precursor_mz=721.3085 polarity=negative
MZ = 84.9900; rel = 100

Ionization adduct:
[M+HCOO]-
Exact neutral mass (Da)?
676.3097
Elemental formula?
C35H39F3N8O3
Unsaturation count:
19
Chemical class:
Benzenoids > Benzene and substituted derivatives > Anilides
Any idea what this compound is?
NMS-P715
Proposed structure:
CCc1cccc(CC)c1NC(=O)c1nn(C)c2c1CCc1cnc(Nc3ccc(C(=O)NC4CCN(C)CC4)cc3OC(F)(F)F)nc1-2
Instrument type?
Orbitrap ID-X
Collision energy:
NCE 60
